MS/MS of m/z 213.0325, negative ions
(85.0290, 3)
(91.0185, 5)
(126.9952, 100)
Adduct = [M-H]-
Neutral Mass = 214.0397
Candidate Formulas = C10H11ClO3 (+0.5 ppm), C8H13ClF2S (+1.5 ppm), C7H12ClFO4 (-4.9 ppm); 11 CHNOPSFCl formulas within 5 ppm
Formula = C10H11ClO3
Class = Benzenoids > Benzene and substituted derivatives > Phenoxyacetic acid derivatives
Groups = carboxylic acid, benzene ring, aryl chloride
Name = clofibric acid
Smiles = CC(C)(Oc1ccc(Cl)cc1)C(=O)O
Instrument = Orbitrap ID-X
Collision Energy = NCE 60%
